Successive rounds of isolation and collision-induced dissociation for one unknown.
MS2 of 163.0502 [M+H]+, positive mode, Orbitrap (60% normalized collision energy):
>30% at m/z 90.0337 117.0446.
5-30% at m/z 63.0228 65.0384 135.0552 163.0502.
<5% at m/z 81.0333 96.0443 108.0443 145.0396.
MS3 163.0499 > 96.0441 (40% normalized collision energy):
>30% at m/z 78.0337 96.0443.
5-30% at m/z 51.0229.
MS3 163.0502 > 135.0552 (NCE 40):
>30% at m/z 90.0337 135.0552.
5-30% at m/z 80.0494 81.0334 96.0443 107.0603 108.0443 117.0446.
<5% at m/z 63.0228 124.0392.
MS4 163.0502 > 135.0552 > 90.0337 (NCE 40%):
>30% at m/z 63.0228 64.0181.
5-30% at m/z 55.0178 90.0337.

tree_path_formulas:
C8H7N2O2+ -(CO)-> C7H7N2O+ -(CH3NO)-> C6H4N+
{"formula": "C8H6N2O2", "smiles": "O=C(O)c1cn2ccccc2n1", "name": "Imidazo[1,2-a]pyridine-2-carboxylic acid"}
